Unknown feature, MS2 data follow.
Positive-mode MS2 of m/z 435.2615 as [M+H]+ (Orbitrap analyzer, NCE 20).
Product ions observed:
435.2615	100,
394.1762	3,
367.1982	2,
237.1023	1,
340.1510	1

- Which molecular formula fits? C23H30N8O
- Functional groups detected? amide; secondary amine; pyridine; piperazine; pyrimidine
- What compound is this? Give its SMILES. CN(C)C(=O)c1cc2cnc(Nc3ccc(N4CCNCC4)cn3)nc2n1C1CCCC1
- Can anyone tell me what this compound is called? Ribociclib
